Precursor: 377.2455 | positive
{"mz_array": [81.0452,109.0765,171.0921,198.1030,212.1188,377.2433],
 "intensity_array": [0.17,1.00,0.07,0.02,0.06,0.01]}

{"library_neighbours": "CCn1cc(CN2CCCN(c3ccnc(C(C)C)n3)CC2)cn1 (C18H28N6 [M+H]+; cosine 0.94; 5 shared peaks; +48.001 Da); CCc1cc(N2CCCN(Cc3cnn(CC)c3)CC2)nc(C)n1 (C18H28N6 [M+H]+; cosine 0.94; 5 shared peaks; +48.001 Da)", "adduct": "[M+H]+", "formula": "C22H28N6", "fragments": "212.1188 C13H14N3+; 171.0921 C11H11N2+; 109.0765 C6H9N2+; 81.0452 C4H5N2+", "smiles": "CCn1cc(CN2CCCN(c3ccnc(Cc4ccccc4)n3)CC2)cn1", "instrument": "Bruker timsTOF Pro 2", "collision_energy": "40 eV", "ccs": "190.3"}
